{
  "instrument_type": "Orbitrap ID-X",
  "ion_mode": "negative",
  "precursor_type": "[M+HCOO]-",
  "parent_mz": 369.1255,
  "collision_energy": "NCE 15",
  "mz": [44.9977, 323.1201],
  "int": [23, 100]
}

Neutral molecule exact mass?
324.1274
Neutral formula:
C19H17FN2O2
Calculate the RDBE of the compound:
12
Any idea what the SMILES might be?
COc1ccc2nccc(C(=O)NCCc3ccc(F)cc3)c2c1
